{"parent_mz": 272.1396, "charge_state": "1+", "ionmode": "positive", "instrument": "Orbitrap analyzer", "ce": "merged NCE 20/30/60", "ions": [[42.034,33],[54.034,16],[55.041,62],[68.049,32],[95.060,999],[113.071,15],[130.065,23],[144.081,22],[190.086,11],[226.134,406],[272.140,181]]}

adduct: [M+H]+
formula: C15H17N3O2
smiles: Cn1ccc(CN2CCC(C(=O)O)c3ccccc32)n1
